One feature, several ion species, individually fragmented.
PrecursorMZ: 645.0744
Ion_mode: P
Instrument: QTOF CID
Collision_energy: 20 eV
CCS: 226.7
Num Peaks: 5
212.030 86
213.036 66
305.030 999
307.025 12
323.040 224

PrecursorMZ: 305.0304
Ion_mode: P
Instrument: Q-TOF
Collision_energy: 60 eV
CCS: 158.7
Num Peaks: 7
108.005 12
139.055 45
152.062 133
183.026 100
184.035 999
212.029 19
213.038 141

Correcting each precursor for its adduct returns 322.0336 from 645.0744 as [2M+H]+; 322.0337 from 305.0304 as [M+H-H2O]+.
Give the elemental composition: C15H14O4S2. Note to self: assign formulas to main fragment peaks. from the [2M+H]+ precursor, 323.040 C15H15O4S2+, 305.030 C15H13O3S2+, 213.036 C13H9OS+, 212.030 C13H8OS+. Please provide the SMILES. CCS(=O)(=O)c1ccc(Sc2ccccc2C(=O)O)cc1.
